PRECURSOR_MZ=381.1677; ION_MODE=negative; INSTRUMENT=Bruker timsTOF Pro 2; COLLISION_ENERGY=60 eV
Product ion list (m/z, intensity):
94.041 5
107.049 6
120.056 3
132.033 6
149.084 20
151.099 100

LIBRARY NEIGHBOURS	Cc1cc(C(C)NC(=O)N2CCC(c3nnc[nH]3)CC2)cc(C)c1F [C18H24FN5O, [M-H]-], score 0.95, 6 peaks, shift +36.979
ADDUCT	[M-H]-
CANDIDATE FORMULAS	C19H22N6O3 (-0.9 ppm), C21H25F3O3 (-1.6 ppm), C21H31ClO2S (+4.3 ppm), C18H35ClO2S2 (-4.5 ppm), C21H28F2O2S (-7.4 ppm); 84 CHNOPSFCl formulas within 10 ppm
FORMULA	C19H22N6O3
SMILES	COc1ccc(-c2noc(CCC(=O)N3CCC(c4nnc[nH]4)CC3)n2)cc1
